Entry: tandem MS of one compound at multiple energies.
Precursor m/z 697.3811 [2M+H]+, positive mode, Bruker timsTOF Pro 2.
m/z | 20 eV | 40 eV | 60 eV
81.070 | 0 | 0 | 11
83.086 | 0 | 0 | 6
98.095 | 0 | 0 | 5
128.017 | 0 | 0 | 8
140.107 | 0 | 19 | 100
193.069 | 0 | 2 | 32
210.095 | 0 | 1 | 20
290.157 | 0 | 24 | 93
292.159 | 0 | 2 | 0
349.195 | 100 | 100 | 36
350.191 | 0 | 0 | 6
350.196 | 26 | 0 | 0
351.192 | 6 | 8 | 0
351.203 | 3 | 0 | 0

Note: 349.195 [C19H29N2O2S+] is the top peak at low CE, replaced by 140.107 [C8H14NO+] once the energy is high.
Q: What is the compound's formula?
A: C19H28N2O2S
Q: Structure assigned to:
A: 5-cyclohexyl-N-(4-acetamidocyclohexyl)thiophene-3-carboxamide
Q: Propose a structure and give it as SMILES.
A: CC(=O)NC1CCC(NC(=O)c2csc(C3CCCCC3)c2)CC1
